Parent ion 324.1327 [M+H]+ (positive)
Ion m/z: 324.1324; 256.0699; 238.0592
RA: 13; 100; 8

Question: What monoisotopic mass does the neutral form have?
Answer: 323.1245
Question: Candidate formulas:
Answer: C11H14FN9O2 (-0.1 ppm), C16H16F3N3O (+2.7 ppm), C15H18FN3O4 (-8.4 ppm), C15H24ClF2NS (-9.8 ppm), C16H22NO4P (-10.0 ppm); 43 CHNOPSFCl formulas within 10 ppm
Question: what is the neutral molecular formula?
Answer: C16H16F3N3O
Question: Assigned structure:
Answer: O=C(Nc1ccnn1C1CCCC1)c1ccc(C(F)(F)F)cc1
Question: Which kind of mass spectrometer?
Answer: Bruker timsTOF Pro 2
Question: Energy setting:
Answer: 20 eV
Question: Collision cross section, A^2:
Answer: 177.3
